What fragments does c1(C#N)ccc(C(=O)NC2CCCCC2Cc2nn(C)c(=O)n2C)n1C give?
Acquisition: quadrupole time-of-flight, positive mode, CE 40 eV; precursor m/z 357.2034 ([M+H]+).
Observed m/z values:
MAJOR (30-100%) at m/z 126.0670 [C5H8N3O+] / 133.0404 [C7H5N2O+] / 208.1450 [C11H18N3O+].
MODERATE (5-30%) at m/z 81.0701 [C6H9+] / 128.0827 [C5H10N3O+].
MINOR (0-5%) at m/z 107.0609 [C6H7N2+] / 140.0825 [C6H10N3O+].
CCS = 192.3
